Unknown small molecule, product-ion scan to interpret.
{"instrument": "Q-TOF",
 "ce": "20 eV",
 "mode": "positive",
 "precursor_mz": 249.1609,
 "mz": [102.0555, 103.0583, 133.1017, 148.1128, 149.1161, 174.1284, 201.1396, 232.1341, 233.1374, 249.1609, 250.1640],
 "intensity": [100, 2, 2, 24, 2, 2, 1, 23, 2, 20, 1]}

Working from [M+H]+: M = 249.1609 - 1.0073 = 248.1536 Da.
Accurate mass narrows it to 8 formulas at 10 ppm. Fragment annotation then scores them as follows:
C11H21FN2O3 0.0 ppm, 62%
C14H20N2O2 +4.6 ppm, 95%
C11H24N2O2S -9.0 ppm, 64%
Assigning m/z 174.1284 as C12H16N+ works for C14H20N2O2; the same peak has no subformula in C11H24N2O2S.
Since C14H20N2O2 explains more fragment intensity than any rival, it was chosen (+4.6 ppm, RDBE 6).
Fragment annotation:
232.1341 C14H18NO2+, loss of ammonia (H3N)
148.1128 C10H14N+, loss of C4H7NO2
102.0555 C4H8NO2+, loss of C10H13N
Cleaved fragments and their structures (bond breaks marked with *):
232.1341 *CCN(CC(*)c1ccc(CC)cc1)C(=O)CO
The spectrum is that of 1-[3-(4-ethylphenyl)piperazin-1-yl]-2-hydroxyethan-1-one, C14H20N2O2, SMILES N1CCN(C(=O)CO)CC1c1ccc(CC)cc1.
